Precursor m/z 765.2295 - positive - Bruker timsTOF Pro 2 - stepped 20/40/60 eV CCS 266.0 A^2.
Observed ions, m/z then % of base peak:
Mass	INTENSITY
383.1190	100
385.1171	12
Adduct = [2M+H]+
Neutral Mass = 382.1100
Formula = C19H18N4O3S
